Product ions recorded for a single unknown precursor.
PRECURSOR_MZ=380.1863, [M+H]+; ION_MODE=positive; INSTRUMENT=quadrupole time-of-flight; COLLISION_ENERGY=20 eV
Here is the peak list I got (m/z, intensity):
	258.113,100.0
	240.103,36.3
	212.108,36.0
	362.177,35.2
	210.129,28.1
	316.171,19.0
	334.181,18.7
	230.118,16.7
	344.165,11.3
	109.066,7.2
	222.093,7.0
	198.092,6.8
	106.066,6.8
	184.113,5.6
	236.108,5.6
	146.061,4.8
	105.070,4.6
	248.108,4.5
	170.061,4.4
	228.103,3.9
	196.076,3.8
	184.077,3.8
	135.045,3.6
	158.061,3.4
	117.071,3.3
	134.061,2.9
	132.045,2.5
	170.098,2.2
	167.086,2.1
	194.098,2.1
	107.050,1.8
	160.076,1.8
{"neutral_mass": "379.1784", "precursor_ion": "C23H26NO4+", "fragments": "258.113 C15H16NO3+; 240.103 C15H14NO2+; 212.108 C14H14NO+", "formula": "C23H25NO4", "rdbe": "12", "groups": "carboxylic acid, amide, benzene ring", "smiles": "c1(CCOCc2cccc(NC(=O)C3CC4(C3)CC4C(=O)O)c2)ccccc1"}
